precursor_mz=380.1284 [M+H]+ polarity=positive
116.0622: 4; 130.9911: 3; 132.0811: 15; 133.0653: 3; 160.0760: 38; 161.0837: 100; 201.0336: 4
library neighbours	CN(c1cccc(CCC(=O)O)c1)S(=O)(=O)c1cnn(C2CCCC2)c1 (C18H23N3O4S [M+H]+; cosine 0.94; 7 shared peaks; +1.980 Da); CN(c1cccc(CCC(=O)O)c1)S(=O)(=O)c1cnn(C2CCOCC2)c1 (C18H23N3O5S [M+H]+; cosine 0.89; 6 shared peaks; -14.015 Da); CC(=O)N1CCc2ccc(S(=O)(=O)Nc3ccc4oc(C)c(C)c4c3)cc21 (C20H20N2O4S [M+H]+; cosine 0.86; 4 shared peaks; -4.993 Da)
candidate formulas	C12H24F2NO8P (+1.0 ppm), C12H16F3N7O4 (-1.2 ppm), C17H21N3O5S (+2.5 ppm), C23H14FN5 (-5.8 ppm), C12H25ClF2N3O4P (-7.4 ppm); 119 CHNOPSFCl formulas within 10 ppm
formula	C17H21N3O5S
smiles	C1(n2cc(S(=O)(=O)N(C)c3cccc(CCC(=O)O)c3)cn2)CCOC1
instrument	Bruker timsTOF Pro 2
collision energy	40 eV
ccs	182.2
